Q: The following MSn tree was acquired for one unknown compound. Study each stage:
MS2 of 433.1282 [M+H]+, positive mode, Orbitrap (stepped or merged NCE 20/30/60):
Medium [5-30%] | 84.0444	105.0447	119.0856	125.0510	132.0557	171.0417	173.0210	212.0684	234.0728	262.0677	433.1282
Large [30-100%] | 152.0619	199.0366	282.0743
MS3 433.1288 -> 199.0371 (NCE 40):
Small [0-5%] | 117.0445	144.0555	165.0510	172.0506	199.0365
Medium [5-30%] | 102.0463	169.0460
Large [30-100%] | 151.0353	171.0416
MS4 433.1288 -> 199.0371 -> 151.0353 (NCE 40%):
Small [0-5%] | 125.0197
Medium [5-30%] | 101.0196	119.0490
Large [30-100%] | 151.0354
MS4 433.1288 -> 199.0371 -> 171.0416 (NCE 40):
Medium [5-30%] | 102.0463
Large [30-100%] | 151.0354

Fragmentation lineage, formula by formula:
C21H17F4N4O2+ -(C11H11FN4O)-> C10H6F3O+ -(CHFO)-> C9H5F2+
C21H17F4N4O2+ -(C11H11FN4O)-> C10H6F3O+ -(CO)-> C9H6F3+
Molecular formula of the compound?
C21H16F4N4O2
Which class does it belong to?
Trifluoromethylbenzenes
Canonical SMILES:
CC1=C(C(=O)Nc2cc3cn[nH]c3cc2F)C(c2ccc(C(F)(F)F)cc2)CC(=O)N1
